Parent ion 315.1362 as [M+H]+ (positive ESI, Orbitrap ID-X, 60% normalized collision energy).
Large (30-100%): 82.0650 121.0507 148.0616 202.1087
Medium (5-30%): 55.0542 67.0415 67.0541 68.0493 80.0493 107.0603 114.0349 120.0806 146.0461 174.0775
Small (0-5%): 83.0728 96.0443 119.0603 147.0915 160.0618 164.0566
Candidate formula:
C15H15FN6O
Which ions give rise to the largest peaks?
202.1087 C10H12N5+, 174.0775 C8H8N5+, 148.0616 C6H6N5+, 121.0507 C5H5N4+, 114.0349 C5H5FNO+, 82.0650 C5H8N+, 68.0493 C4H6N+, 55.0542 C4H7+
What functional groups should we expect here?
pyridine; pyrrolidine; aryl fluoride
Structure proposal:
Fc1ccc(OCC2CCN(c3ccc4nncn4n3)C2)nc1
